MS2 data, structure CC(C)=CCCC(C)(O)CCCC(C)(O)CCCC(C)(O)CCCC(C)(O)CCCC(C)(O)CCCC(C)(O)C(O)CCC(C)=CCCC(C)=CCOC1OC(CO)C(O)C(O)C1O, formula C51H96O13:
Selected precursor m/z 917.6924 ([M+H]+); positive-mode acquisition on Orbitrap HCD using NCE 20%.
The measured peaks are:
**intense** 95.0852 / 109.1009 / 123.1166 / 127.1115 / 135.1166 / 149.1323 / 153.1271 / 163.1480 / 189.1637 / 203.1796 / 217.1955 / 629.5665
